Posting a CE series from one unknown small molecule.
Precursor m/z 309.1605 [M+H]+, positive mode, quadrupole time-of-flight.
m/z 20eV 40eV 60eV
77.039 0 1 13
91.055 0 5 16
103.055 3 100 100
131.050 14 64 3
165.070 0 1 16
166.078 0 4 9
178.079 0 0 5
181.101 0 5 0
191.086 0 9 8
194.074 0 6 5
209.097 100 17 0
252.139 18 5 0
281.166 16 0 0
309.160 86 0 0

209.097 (C15H13O+) rules the low-energy spectrum, and 103.055 (C8H7+) rules the high-energy one.
{"fragments": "281.166 C18H21N2O+; 252.139 C17H18NO+; 209.097 C15H13O+; 131.050 C9H7O+; 103.055 C8H7+; 91.055 C7H7+; 77.039 C6H5+", "formula": "C19H20N2O2", "name": "4-[2-(2-phenylethyl)benzoyl]piperazin-2-one", "smiles": "O=C1CN(C(=O)c2ccccc2CCc2ccccc2)CCN1"}
